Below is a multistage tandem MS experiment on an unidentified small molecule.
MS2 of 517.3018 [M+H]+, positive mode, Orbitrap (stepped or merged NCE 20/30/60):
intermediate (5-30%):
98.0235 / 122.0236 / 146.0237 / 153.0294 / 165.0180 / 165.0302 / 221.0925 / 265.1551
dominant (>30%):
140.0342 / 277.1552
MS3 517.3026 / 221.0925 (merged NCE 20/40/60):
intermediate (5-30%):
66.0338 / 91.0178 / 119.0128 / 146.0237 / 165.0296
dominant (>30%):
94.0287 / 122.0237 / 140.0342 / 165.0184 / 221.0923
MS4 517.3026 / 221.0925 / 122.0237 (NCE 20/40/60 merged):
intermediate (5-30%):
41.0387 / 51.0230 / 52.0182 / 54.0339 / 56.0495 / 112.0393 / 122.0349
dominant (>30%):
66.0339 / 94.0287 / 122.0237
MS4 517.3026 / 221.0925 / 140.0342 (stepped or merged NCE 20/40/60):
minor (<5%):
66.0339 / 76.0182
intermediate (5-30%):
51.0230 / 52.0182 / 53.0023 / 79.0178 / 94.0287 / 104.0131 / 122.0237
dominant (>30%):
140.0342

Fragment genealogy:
C27H41N4O6+, minus C16H28N2O3 gives C11H13N2O3+, minus C5H9NO gives C6H4NO2+
So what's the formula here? C27H40N4O6. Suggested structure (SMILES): CCCCN1C(=O)C(=CC=CC2C(=O)N(CCCC)C(=O)N(CCCC)C2=O)C(=O)N(CCCC)C1=O. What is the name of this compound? DiBAC4(3).
